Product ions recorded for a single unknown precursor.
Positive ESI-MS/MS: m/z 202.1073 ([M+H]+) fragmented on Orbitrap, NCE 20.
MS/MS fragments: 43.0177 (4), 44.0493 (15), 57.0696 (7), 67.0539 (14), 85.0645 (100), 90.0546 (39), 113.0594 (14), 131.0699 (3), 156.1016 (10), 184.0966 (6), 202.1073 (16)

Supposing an [M+H]+ ion, M works out to 202.1073 - 1.0073 = 201.1000 Da.
Only C9H15NO4 fits within 5 ppm (-0.4 ppm, RDBE 3).
The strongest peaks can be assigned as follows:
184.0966 C9H14NO3+, loss of water (H2O)
156.1016 C8H14NO2+, loss of formic acid (or H2O + CO) (CH2O2)
113.0594 C6H9O2+, loss of C3H7NO2
90.0546 C3H8NO2+, loss of C6H8O2
85.0645 C5H9O+, loss of C4H7NO3
67.0539 C5H7+, loss of C4H9NO4
57.0696 C4H9+, loss of C5H7NO4; butyl cation
44.0493 C2H6N+, loss of C7H10O4
43.0177 C2H3O+, loss of C7H13NO3
Structural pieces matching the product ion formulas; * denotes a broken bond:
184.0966 *C(=O)C(C)NC(=O)C1CCOCC1
156.1016 *C(C)NC(=O)C1CCOCC1
113.0594 *C(=O)C1CCOCC1
90.0546 *NC(C)C(=O)O
This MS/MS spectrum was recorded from CC(NC(=O)C1CCOCC1)C(=O)O, which has the formula C9H15NO4.
